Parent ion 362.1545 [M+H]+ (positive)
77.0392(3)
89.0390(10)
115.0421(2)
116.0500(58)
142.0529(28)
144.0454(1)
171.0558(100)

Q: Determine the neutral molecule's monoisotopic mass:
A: 361.1460
Q: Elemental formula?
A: C18H23N3O3S
Q: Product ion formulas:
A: 171.0558 C10H7N2O+, 77.0392 C6H5+
Q: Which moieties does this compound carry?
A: amide; sulfone; benzene ring; pyrazole
Q: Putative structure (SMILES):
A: CN(C(=O)c1ccn(-c2ccccc2)n1)C1CCCCC1S(C)(=O)=O
Q: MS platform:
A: Bruker timsTOF Pro 2
Q: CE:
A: 60 eV
Q: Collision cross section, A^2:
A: 184.7
